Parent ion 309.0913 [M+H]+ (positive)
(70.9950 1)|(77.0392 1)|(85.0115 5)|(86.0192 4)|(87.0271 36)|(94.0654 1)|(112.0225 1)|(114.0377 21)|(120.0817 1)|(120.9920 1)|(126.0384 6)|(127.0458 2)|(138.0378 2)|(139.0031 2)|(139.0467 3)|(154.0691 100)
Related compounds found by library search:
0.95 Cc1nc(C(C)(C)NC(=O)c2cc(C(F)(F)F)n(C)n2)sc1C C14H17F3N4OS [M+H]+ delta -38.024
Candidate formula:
C14H16N2O4S
Assign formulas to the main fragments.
154.0691 C8H12NS+, 114.0377 C5H8NS+
Predicted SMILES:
Cc1nc(C(C)(C)NC(=O)c2cc(C(=O)O)co2)sc1C
MS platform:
Bruker timsTOF Pro 2
Energy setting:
60 eV
CCS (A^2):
173.9
